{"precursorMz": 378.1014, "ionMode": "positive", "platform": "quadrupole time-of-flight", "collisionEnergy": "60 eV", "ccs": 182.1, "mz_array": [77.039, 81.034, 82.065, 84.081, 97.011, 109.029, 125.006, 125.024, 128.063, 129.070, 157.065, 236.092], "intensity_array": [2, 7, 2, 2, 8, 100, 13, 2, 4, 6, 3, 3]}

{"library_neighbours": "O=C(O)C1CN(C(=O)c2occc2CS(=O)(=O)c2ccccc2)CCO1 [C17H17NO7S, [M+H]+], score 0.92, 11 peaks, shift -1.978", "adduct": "[M+H]+", "formula": "C18H19NO6S", "diagnostic_ions": "84.081 = tetrahydropyridinium (piperidine type)", "smiles": "O=C(O)C1CCCN(C(=O)c2occc2CS(=O)(=O)c2ccccc2)C1"}
